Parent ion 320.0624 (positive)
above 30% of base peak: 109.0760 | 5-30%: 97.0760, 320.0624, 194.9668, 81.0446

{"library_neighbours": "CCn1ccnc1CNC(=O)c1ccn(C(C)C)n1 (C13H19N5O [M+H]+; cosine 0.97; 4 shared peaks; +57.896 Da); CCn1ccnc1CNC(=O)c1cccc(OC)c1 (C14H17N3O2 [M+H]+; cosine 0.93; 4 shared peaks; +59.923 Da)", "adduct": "[M+H]+", "neutral_mass": "319.0546", "formula": "C15H14ClN3OS", "fragments": "194.9668 C9H4ClOS+; 109.0760 C6H9N2+; 97.0760 C5H9N2+; 81.0446 C4H5N2+", "smiles": "CCn1cc(CNC(=O)c2sc3ccccc3c2Cl)cn1", "name": "3-chloro-N-[(1-ethyl-1H-pyrazol-4-yl)methyl]-1-benzothiophene-2-carboxamide", "instrument": "Orbitrap ID-X", "collision_energy": "30% (normalized)"}
